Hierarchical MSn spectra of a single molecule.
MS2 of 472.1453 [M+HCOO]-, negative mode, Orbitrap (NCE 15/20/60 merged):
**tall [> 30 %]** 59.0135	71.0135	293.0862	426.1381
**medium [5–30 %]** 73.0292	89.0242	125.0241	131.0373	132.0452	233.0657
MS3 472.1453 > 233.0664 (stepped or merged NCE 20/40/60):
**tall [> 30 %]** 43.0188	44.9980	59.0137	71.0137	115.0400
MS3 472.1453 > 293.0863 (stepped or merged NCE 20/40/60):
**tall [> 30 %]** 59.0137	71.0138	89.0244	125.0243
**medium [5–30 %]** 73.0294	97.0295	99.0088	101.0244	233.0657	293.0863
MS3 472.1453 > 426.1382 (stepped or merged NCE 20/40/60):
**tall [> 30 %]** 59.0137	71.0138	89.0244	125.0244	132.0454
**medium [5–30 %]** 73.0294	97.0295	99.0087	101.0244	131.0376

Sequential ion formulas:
C20H26NO12- -(C11H13NO5)-> C9H13O7-
C20H26NO12- -(C9H9NO3)-> C11H17O9-
C20H26NO12- -(CH2O2)-> C19H24NO10-
Chemical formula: C19H25NO10. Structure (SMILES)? C1(O)C(Oc2c[nH]c3ccccc23)OC(COC2OCC(O)(CO)C2O)C(O)C1O.
